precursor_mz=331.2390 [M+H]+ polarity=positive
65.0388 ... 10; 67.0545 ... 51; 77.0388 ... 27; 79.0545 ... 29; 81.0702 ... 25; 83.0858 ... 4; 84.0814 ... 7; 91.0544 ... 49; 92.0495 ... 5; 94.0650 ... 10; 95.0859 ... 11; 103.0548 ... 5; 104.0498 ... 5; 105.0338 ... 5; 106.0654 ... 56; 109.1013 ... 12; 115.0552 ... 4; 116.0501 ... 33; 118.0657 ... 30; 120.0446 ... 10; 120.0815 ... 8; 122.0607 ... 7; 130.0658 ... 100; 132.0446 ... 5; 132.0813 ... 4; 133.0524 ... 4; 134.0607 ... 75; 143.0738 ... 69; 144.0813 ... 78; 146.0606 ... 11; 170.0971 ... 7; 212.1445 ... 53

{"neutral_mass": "330.2307", "candidate_formulas": "C18H35O3P (-2.0 ppm), C20H30N2O2 (+3.0 ppm), C15H31ClN6 (+5.6 ppm), C17H34N2O2S (-7.2 ppm); 13 CHNOPSFCl formulas within 10 ppm", "formula": "C20H30N2O2", "fragments": "144.0813 C10H10N+, 134.0607 C8H8NO+, 130.0658 C9H8N+", "smiles": "O=C(c1ccccc1NCCCC1CCCC1)N1CCCC(O)C1", "instrument": "Bruker timsTOF Pro 2", "collision_energy": "60 eV", "ccs": "185.0"}
